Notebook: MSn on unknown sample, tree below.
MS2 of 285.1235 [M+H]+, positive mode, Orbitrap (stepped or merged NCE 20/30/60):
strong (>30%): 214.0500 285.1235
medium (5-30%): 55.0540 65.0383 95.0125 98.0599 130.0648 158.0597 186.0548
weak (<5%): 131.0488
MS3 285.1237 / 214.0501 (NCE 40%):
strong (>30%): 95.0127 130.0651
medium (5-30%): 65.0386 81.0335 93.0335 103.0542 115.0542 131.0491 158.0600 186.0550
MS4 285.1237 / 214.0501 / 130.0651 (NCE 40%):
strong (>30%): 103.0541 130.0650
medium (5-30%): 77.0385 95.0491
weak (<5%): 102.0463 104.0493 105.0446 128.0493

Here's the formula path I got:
C16H17N2O3+, minus C4H9N gives C12H8NO3+, minus C3O3 gives C9H8N+
Q: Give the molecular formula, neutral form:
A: C16H16N2O3
Q: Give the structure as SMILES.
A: O=C(Nc1cccc(C(=O)N2CCCC2)c1)c1ccco1
